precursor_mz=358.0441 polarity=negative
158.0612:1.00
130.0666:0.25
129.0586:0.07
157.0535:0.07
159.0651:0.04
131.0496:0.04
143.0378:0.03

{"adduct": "[M-H]-", "neutral_mass": "359.0511", "formula": "C15H13N5O2S2", "smiles": "CSc1nnc(NC(=O)c2nn(-c3cccc(C)c3)ccc2=O)s1", "instrument": "Bruker timsTOF Pro 2", "collision_energy": "60 eV", "ccs": "194.6"}
